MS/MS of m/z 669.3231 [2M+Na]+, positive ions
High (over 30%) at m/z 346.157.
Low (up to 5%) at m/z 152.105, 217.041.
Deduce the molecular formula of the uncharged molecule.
C16H25N3O2S
Give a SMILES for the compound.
COCC1(CNC(=O)NC(c2ncc(C)s2)C2CC2)CCC1
Which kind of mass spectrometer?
Bruker timsTOF Pro 2
Energy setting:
40 eV
Collision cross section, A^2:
264.4
